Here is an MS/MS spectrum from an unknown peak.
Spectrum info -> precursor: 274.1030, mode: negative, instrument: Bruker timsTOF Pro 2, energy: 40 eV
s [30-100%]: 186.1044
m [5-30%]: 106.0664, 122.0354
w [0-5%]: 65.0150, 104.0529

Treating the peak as [M-H]- leaves a neutral of 274.1030 + 1.0073 = 275.1103 Da.
Elemental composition C14H17N3OS (+3.8 ppm, RDBE 8), picked from 25 formulas within 10 ppm.
Peak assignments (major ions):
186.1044 C11H12N3-, loss of C3H4OS
122.0354 C5H4N3O-, loss of C9H12S
Structure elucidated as CSCC(=O)Nc1cc(C)nn1-c1ccc(C)cc1; its formula is C14H17N3OS.
